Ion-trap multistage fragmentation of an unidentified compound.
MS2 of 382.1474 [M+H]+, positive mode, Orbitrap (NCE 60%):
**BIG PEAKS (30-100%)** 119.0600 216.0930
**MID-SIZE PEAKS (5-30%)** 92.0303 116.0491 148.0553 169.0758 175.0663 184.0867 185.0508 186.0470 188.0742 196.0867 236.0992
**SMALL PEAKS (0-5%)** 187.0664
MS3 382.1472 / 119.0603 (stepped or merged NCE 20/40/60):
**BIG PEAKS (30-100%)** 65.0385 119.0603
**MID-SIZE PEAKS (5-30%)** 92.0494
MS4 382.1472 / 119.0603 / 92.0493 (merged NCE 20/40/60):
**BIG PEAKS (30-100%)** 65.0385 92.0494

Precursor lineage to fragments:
C20H18F2N5O+, minus C13H11F2N3O gives C7H7N2+, minus CHN gives C6H6N+
Anyone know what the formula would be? C20H17F2N5O
2D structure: Cn1ncc(NC(=O)C(c2ccccc2)n2cnc3ccccc32)c1C(F)F
